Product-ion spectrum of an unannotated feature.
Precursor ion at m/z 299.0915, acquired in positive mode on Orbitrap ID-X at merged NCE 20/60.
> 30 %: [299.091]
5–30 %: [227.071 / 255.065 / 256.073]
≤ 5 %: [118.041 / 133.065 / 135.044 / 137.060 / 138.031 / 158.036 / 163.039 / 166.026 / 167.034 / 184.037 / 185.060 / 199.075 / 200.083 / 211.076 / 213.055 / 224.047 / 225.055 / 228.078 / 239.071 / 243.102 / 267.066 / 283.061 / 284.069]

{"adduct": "[M+H]+", "formula": "C17H14O5", "smiles": "c1(-c2coc3cc(OC)cc(O)c3c2=O)ccc(OC)cc1"}
